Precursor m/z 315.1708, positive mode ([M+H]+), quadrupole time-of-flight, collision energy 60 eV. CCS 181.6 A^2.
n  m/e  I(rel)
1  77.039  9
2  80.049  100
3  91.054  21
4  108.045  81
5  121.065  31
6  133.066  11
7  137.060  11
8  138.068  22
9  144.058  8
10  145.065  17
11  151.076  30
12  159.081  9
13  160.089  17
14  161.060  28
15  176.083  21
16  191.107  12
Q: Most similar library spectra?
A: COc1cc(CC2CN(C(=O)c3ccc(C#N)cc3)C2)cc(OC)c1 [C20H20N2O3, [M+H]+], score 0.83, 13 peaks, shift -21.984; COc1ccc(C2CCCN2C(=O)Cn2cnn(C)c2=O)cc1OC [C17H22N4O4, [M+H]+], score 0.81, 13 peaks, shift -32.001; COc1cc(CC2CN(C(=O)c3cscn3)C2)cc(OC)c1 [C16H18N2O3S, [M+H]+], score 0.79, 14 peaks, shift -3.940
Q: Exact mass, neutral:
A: 314.1630
Q: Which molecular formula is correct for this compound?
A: C18H22N2O3
Q: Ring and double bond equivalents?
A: 9
Q: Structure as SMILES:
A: COc1cc(OC)cc(C2CCN(Cc3ncccc3O)C2)c1
